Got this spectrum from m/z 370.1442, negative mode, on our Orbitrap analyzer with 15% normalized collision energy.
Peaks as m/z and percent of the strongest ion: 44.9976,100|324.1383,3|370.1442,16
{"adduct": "[M+HCOO]-", "formula": "C15H23N3O3S", "smiles": "C(NC(=O)NCc1ccccc1)C1CCN(S(C)(=O)=O)CC1"}
